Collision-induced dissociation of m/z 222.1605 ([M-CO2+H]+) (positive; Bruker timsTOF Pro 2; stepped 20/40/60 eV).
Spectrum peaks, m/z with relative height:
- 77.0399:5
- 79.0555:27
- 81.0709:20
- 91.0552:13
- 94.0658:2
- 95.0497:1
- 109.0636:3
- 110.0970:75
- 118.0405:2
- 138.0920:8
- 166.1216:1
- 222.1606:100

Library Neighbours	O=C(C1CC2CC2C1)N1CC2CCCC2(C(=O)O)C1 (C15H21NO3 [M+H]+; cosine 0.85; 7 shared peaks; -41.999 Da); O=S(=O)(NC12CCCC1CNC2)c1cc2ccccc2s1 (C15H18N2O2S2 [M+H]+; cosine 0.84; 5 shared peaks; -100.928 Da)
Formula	C13H19N3O3
Smiles	CCC1CC(C(=O)Nc2c[nH]c(C(N)=O)c2)CCO1
